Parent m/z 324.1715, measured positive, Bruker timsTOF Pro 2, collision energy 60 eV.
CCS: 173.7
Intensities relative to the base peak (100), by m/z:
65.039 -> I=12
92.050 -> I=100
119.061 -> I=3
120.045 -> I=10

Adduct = [M+H]+
Formula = C19H21N3O2
Smiles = CC(=O)N1CC(C)CN(C(=O)c2cccnc2C)c2ccccc21
